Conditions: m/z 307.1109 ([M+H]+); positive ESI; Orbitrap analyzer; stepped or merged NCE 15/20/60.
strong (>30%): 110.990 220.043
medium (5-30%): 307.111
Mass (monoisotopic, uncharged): 306.1038
Assigned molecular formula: C15H18N2O3S
Any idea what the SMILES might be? O=C(NCC(c1ccco1)N1CCOCC1)c1ccsc1
